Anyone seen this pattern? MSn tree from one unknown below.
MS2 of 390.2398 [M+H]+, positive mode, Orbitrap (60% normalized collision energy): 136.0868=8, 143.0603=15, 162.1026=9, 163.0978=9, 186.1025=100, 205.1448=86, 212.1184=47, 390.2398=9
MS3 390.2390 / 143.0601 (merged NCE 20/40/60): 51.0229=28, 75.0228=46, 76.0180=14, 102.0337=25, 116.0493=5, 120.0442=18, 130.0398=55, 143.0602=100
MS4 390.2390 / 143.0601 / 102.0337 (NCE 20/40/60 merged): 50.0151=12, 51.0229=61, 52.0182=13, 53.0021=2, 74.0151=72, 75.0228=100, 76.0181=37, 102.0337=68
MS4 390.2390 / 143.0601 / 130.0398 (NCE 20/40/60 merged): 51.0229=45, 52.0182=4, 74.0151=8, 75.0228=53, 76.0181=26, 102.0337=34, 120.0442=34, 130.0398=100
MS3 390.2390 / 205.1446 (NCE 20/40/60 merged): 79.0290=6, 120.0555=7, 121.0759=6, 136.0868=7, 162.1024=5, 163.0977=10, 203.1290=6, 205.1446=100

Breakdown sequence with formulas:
C22H28N7+, minus C13H21N5 gives C9H7N2+, minus C2H3N gives C7H4N+
C22H28N7+, minus C11H11N3 gives C11H17N4+
{"formula": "C22H27N7", "smiles": "Cc1cc(N2CCN(c3nc4ccccc4nc3C)CC2)nc(N2CCCC2)n1"}
